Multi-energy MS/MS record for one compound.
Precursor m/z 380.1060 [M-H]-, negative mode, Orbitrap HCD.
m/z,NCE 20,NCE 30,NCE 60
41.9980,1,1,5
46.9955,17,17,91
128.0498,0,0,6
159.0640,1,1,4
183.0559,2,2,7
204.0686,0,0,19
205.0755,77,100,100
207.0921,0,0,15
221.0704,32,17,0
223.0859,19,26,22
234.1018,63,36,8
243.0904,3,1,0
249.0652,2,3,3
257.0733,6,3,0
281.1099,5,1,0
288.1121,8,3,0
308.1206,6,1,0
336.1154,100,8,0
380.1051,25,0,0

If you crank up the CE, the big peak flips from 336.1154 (C19H18N3OS-) to 205.0755 (C14H9N2-).
FRAGMENTS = 336.1154 C19H18N3OS-; 234.1018 C15H12N3-; 223.0859 C14H11N2O-; 221.0704 C14H9N2O-; 207.0921 C14H11N2-; 205.0755 C14H9N2-; 46.9955 CH3S-
FORMULA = C20H19N3O3S
CLASS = Amino acids, peptides, and analogues
SMILES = N(C(=O)c1cc(-c2ccccn2)nc2ccccc12)C(CCSC)C(=O)O
